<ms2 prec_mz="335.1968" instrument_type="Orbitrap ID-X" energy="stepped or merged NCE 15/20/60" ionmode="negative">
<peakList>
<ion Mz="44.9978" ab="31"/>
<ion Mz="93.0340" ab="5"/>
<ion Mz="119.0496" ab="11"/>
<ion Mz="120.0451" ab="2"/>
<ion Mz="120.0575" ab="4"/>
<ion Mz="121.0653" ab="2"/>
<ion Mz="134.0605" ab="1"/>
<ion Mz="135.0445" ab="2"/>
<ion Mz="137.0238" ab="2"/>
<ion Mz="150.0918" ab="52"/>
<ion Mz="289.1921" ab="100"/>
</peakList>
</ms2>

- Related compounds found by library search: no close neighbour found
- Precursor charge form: [M+HCOO]-
- Formulas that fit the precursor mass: C12H27ClN6 (+0.1 ppm), C10H23FN8O (+2.5 ppm), C17H26N2O2 (-2.9 ppm)
- Which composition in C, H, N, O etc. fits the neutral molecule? C17H26N2O2
- Output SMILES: CC(c1cccc(O)c1)N(C)C(=O)NC1CCCCCC1
